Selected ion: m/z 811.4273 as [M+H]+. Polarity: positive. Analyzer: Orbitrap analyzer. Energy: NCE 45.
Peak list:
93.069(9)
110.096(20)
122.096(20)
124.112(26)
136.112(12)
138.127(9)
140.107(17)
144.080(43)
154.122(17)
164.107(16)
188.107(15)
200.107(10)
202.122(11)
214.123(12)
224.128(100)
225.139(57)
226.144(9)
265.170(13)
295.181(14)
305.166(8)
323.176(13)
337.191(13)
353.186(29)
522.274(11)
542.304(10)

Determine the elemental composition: C46H58N4O9. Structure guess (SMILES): CCC1(O)CC2CN(CCc3c([nH]c4ccccc34)C(C(=O)OC)(c3cc4c(cc3OC)N(C)C3C(O)(C(=O)OC)C(OC(C)=O)C5(CC)C=CCN6CCC43C65)C2)C1. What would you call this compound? vinblastine.
